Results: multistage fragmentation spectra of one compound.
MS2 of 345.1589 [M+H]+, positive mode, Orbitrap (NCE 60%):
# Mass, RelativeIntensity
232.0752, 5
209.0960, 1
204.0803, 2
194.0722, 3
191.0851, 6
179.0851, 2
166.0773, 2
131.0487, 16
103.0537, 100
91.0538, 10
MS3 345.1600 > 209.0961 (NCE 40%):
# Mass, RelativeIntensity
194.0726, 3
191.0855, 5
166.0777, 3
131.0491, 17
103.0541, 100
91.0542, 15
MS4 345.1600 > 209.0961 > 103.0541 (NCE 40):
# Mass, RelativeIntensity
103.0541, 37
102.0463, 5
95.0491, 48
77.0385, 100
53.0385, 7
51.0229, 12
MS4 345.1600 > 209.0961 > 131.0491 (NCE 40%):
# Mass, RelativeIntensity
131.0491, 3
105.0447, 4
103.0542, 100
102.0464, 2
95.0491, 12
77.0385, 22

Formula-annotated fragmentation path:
C22H21N2O2+ -(C7H8N2O)-> C15H13O+ -(C7H6O)-> C8H7+
C22H21N2O2+ -(C7H8N2O)-> C15H13O+ -(C6H6)-> C9H7O+
Anyone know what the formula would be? C22H20N2O2
Tentative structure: NC(=O)c1ccccc1NC(=O)c1ccccc1CCc1ccccc1
